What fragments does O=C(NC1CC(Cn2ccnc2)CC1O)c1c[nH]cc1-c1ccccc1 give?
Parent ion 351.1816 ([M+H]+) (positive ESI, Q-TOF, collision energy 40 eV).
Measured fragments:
187.087   5 C11H11N2O+ | 170.060   100 C11H8NO+ | 144.081   10 C10H10N+ | 142.065   9 C10H8N+ | 115.055   3 | 96.081   8 C6H10N+ | 81.058   2 C5H7N+ | 79.055   3 C6H7+
CCS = 262.6
